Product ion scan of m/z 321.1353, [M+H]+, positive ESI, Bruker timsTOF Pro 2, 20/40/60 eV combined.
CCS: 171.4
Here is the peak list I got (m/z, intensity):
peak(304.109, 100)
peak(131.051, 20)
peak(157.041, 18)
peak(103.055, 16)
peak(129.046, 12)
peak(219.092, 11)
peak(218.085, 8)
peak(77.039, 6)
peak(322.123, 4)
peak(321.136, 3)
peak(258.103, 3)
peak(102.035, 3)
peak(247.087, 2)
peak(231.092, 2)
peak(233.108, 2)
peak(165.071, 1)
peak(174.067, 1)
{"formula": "C18H16N4O2", "smiles": "NC(=O)c1cccc(CCNC(=O)c2ccc3nccnc3c2)c1"}
